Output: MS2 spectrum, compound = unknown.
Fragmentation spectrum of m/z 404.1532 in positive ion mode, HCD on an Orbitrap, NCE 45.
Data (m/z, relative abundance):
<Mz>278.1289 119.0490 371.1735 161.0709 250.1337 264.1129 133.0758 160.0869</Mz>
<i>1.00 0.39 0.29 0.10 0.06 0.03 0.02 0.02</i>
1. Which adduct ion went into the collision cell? [M+H]+
2. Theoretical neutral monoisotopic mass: 403.1467
3. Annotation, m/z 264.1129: C16H14N3O+
4. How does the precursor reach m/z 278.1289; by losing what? C5H6N2S
5. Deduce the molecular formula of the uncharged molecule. C22H21N5OS
6. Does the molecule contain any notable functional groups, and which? amide, thioether, benzene ring, imidazole, pyrimidine
7. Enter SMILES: Cc1ccc(C(=O)Nc2ccc3c(c2)nc(CSc2nccc(C)n2)n3C)cc1
